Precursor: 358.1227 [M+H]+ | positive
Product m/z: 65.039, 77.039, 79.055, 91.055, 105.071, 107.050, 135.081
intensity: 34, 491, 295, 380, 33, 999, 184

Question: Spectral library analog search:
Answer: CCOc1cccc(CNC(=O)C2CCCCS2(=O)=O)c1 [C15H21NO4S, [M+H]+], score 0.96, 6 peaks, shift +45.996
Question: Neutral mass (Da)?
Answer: 357.1147
Question: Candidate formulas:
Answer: C18H19N3O3S (+2.0 ppm), C10H23N5O5S2 (+3.8 ppm), C13H20ClN7OS (+4.4 ppm), C20H17F2NO3 (-6.2 ppm); 85 CHNOPSFCl formulas within 10 ppm
Question: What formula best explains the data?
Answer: C18H19N3O3S
Question: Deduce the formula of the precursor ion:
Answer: C18H20N3O3S+
Question: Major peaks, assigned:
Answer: 135.081 C9H11O+; 107.050 C7H7O+; 105.071 C8H9+; 91.055 C7H7+; 79.055 C6H7+; 77.039 C6H5+; 65.039 C5H5+
Question: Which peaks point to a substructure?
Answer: 91.055 = benzyl/tropylium, 77.039 = phenyl
Question: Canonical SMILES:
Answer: CCOc1cccc(CNc2ncnc3ccc(S(C)(=O)=O)cc23)c1
Question: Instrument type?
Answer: Bruker timsTOF Pro 2
Question: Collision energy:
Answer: 60 eV
Question: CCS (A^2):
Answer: 192.9
